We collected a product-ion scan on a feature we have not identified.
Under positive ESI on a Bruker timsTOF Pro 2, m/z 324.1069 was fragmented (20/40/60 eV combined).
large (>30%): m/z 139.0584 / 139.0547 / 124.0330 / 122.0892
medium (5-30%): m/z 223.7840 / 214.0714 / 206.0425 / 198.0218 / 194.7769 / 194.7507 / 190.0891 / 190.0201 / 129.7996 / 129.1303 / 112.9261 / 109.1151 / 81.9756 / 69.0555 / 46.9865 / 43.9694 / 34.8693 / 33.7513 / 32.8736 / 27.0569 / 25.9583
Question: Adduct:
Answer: [M+H]+
Question: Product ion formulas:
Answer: 198.0218 C8H8NO3S+
Question: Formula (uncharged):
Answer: C16H18FNO3S
Question: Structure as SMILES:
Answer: c1cc(S(=O)(=O)N(C)Cc2ccc(OC)c(F)c2)ccc1C
